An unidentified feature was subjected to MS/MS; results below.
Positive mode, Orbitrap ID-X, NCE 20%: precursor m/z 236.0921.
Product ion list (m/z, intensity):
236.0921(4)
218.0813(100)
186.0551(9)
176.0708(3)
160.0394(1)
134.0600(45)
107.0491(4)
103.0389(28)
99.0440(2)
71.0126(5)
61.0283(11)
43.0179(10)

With [M+H]+ as the ion type, we get M = 236.0921 - 1.0073 = 235.0848.
4 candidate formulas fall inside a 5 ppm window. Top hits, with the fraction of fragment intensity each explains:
C12H13NO4 +1.6 ppm, 96%
C10H15F2NOS +2.5 ppm, 52%
C9H14FNO5 -3.3 ppm, 25%
C13H9N5 -4.1 ppm, 0%
m/z 103.0389 fits C4H7O3+ from C12H13NO4 but has no sub-formula in C10H15F2NOS.
The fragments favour C12H13NO4 (+1.6 ppm; RDBE 7).
Can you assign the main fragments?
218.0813 C12H12NO3+, loss of water (H2O)
134.0600 C8H8NO+, loss of C4H6O3
103.0389 C4H7O3+, loss of C8H7NO
61.0283 C2H5O2+, loss of C10H9NO2
43.0179 C2H3O+, loss of C10H11NO3
Give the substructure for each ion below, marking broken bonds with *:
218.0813 *c1ccc(C2=NOC(CC(=O)OC)C2)cc1
134.0600 *CC(=N*)c1ccc(O)cc1
103.0389 *OC(*)CC(=O)OC
61.0283 *C(=O)OC
Identify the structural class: Phenols / 1-hydroxy-2-unsubstituted benzenoids
Best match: 3-(4-HYDROXYPHENYL)-4,5-DIHYDRO-5-ISOXAZOLE-ACETIC ACID METHYL ESTER (C12H13NO4), SMILES COC(=O)CC1CC(c2ccc(O)cc2)=NO1
Record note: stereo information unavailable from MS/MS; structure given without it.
